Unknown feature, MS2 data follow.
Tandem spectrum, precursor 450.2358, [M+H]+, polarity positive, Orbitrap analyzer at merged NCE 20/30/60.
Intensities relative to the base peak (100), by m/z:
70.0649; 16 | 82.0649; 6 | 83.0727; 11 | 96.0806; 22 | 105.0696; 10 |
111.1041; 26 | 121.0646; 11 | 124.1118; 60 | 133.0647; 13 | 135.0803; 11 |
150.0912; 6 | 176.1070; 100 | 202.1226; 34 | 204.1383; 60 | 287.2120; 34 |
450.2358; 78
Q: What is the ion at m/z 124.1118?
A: C8H14N+
Q: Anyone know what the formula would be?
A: C24H30F3N3O2
Q: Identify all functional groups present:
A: tertiary amine; benzene ring; pyridine; piperidine; trifluoromethyl
Q: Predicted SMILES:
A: c1(OCCN2CCC(N3CCC(Oc4ccc(C(F)(F)F)cn4)CC3)CC2)ccccc1
